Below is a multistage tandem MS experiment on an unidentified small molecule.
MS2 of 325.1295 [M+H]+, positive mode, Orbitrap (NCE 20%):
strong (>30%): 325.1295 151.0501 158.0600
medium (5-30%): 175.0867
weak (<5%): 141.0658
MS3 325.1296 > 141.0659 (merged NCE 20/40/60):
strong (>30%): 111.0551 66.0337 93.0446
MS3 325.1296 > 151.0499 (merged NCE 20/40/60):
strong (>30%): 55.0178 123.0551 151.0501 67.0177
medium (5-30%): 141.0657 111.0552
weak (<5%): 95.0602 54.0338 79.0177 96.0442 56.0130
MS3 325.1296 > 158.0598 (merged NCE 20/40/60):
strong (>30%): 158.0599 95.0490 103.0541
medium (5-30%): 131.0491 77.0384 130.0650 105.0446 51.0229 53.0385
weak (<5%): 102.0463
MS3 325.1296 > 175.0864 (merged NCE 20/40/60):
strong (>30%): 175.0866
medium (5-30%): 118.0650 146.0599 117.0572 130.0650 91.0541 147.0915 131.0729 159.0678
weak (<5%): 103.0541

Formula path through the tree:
C17H17N4O3+ -(C10H10N2O)-> C7H7N2O2+
C17H17N4O3+ -(C7H9N3O2)-> C10H8NO+
C17H17N4O3+ -(C7H6N2O2)-> C10H11N2O+
{"formula": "C17H16N4O3", "smiles": "Cc1cc(=O)n(CC(=O)NCc2ccc(-c3ccoc3)nc2)cn1"}
